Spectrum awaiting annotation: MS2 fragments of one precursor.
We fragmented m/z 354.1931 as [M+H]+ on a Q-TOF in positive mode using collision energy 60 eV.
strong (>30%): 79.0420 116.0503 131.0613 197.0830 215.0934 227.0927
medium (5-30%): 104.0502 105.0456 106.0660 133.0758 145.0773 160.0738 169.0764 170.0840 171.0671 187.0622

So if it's [M+H]+, the molecule itself is 354.1931 - 1.0073 = 353.1858 Da.
10 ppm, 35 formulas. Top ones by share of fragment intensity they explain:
C19H23N5O2 +1.8 ppm, 97%
C18H27NO6 +5.6 ppm, 69%
C14H21F2N9 -8.4 ppm, 74%
C17H22F3N5 +8.8 ppm, 81%
Consensus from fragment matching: C19H23N5O2 (+1.8 ppm error, RDBE 11).
Taking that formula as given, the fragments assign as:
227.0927 C12H11N4O+, loss of C7H13NO
215.0934 C11H11N4O+, loss of C8H13NO
197.0830 C11H9N4+, loss of C8H15NO2
104.0502 C7H6N+, loss of C12H18N4O2
79.0420 C5H5N+, loss of C14H19N4O2
Fragment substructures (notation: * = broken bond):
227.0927 *CC(C*)C(=O)Nc1cc(-c2ccncc2)n[nH]1
79.0420 *c1ccncc1
We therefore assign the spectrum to O=C(Nc1cc(-c2ccncc2)n[nH]1)C1CN(C(=O)C2CCCCC2)C1, a compound of formula C19H23N5O2.
